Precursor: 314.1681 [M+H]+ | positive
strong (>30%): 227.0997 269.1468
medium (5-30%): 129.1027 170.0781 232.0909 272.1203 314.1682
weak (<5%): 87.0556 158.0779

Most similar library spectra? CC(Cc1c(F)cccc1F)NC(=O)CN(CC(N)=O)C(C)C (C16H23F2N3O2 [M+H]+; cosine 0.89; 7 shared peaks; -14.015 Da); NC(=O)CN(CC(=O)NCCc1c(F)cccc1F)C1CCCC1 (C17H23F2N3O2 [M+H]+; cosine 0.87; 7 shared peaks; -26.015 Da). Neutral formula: C15H21F2N3O2. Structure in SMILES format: CC(C)N(CC(N)=O)CC(=O)NCCc1c(F)cccc1F. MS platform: Bruker timsTOF Pro 2. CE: 20 eV. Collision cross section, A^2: 171.1.
